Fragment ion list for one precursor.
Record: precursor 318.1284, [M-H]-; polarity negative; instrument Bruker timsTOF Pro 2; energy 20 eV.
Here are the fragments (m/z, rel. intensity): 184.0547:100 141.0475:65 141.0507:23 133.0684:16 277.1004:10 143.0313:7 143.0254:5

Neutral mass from [M-H]-: 318.1284 + 1.0073 = 319.1357 Da.
42 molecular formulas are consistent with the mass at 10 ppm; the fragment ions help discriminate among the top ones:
C16H21N3O2S +0.7 ppm, 96%
C18H22ClNO2 +5.5 ppm, 95%
C12H17N9S +9.1 ppm, 97%
C16H21N3O2S or C12H17N9S? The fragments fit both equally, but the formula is C16H21N3O2S (+0.7 ppm, RDBE 8).
Taking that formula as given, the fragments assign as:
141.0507 C6H9N2S-, loss of C10H11NO2
141.0475 C9H5N2-, loss of C7H15NO2S
Fragment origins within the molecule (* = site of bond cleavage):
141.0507 *NCc1sc(C)nc1C
The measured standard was 3-[(2,4-dimethyl-1,3-thiazol-5-yl)methyl]-1-[(2S)-1-hydroxy-3-phenylpropan-2-yl]urea (C16H21N3O2S), SMILES Cc1nc(C)c(CNC(=O)NC(CO)Cc2ccccc2)s1.
